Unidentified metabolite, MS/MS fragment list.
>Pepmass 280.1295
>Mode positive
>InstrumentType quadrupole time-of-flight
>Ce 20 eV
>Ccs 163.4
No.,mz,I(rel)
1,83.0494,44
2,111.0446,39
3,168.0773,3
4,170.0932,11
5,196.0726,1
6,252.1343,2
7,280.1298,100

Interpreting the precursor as [M+H]+ gives M = 280.1295 - 1.0073, i.e. 279.1222 Da.
Candidates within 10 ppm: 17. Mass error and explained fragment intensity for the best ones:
C13H17N3O4 +1.1 ppm, 100%
C11H19F2N3OS +1.9 ppm, 100%
C11H22NO5P -4.8 ppm, 100%
C11H16F3N3O2 +9.9 ppm, 100%
Tie-break: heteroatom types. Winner C13H17N3O4 (+1.1 ppm, RDBE 7); runner-up C11H22NO5P needs more element kinds.
Annotated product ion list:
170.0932 C7H12N3O2+, loss of C6H6O2
168.0773 C7H10N3O2+, loss of C6H8O2
111.0446 C6H7O2+, loss of C7H11N3O2
83.0494 C5H7O+, loss of C8H11N3O3
The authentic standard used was 5-(1-{2-oxabicyclo[2.1.1]hexane-1-carbonyl}piperidin-4-yl)-2,3-dihydro-1,3,4-oxadiazol-2-one, C13H17N3O4, SMILES O=C(N1CCC(c2n[nH]c(=O)o2)CC1)C12CC(CO1)C2.
